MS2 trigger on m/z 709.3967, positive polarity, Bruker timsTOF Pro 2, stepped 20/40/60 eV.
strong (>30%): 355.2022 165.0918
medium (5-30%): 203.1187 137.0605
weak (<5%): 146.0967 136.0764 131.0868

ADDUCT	[2M+H]+
NEUTRAL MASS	354.1943
PRECURSOR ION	C42H53N4O6+
FRAGMENTS	355.2022 C21H27N2O3+; 203.1187 C12H15N2O+; 165.0918 C10H13O2+; 137.0605 C8H9O2+
FORMULA	C21H26N2O3
SMILES	CCOc1ccc(CNC(=O)NC2Cc3ccccc3C2C)cc1OC
